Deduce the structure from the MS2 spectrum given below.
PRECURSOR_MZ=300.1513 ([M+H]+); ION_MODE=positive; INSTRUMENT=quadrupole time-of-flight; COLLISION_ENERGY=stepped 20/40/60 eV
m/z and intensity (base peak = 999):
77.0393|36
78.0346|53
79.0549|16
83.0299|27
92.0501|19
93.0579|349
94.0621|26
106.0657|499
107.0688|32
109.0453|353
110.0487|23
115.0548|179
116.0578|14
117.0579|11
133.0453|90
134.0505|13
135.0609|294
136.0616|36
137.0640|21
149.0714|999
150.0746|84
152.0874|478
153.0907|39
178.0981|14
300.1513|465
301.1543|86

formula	C17H18FN3O
smiles	O=C(NCCc1cccnc1)NC1CC1c1cccc(F)c1
